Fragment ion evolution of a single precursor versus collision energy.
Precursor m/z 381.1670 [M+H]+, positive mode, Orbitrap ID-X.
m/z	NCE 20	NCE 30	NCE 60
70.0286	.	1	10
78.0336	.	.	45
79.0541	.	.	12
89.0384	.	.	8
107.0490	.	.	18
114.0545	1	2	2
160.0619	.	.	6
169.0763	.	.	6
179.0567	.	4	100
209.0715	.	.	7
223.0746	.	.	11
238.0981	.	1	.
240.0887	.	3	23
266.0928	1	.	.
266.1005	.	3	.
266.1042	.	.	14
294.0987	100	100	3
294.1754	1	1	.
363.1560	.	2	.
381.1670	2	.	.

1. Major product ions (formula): 294.0987 C15H12N5O2+; 266.1042 C14H12N5O+; 78.0336 C5H4N+; 70.0286 C3H4NO+
2. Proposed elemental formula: C19H20N6O3
3. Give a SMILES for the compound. Cc1ccc(NC(=O)c2ccnc3c2nnn3C)cc1C(=O)N1CCOCC1
